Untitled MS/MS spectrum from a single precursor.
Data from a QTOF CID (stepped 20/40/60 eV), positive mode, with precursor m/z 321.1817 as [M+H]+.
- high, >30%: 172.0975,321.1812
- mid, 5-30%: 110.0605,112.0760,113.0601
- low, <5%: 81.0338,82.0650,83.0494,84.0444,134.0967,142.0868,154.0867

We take [M+H]+, so the intact neutral weighs 321.1817 - 1.0073 = 320.1744 Da.
Exam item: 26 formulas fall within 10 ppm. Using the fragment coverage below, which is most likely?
C14H25FN2O5 -1.0 ppm, 97%
C17H24N2O4 +2.5 ppm, 99%
C11H25N6O3P +5.8 ppm, 99%
C10H21FN8O3 +7.4 ppm, 99%
C14H28N2O4S -8.0 ppm, 97%
Tied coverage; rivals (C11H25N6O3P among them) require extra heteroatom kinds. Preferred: C17H24N2O4, +2.5 ppm, RDBE 7.
Given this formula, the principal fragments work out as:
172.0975 C8H14NO3+, loss of C9H11NO
154.0867 C8H12NO2+, loss of C9H13NO2
113.0601 C6H9O2+, loss of C11H16N2O2
112.0760 C6H10NO+, loss of C11H15NO3
110.0605 C6H8NO+, loss of C11H17NO3
Structure: C(C)c1cccc(NC(=O)CN2CCC(O)(C(=O)OC)CC2)c1 (C17H24N2O4).
